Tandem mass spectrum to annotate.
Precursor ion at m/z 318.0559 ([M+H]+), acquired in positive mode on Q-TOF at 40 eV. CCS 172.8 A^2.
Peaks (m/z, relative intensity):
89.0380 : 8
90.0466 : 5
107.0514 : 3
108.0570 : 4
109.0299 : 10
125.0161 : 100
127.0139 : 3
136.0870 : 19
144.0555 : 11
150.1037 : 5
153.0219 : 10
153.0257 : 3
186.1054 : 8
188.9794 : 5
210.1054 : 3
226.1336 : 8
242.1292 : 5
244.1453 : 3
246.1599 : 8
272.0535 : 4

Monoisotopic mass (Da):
317.0489
MS2 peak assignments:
125.0161 C7H6Cl+, 109.0299 C6H5O2+, 89.0380 C7H5+
Q: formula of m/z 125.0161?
C7H6Cl+
Give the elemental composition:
C13H16ClNO4S
2D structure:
Cc1ccc(Cl)c(S(=O)(=O)N2CCCC2(C)C(=O)O)c1
